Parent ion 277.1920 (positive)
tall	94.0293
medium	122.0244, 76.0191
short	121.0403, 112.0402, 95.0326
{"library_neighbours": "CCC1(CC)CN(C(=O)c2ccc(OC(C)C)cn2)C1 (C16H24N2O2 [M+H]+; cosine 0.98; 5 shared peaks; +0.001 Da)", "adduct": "[M+H]+", "formula": "C16H24N2O2", "rdbe": "6", "name": "5-(propan-2-yloxy)-2-(2,2,5-trimethylpyrrolidine-1-carbonyl)pyridine", "smiles": "CC(C)Oc1ccc(C(=O)N2C(C)CCC2(C)C)nc1", "instrument": "Bruker timsTOF Pro 2", "collision_energy": "60 eV"}
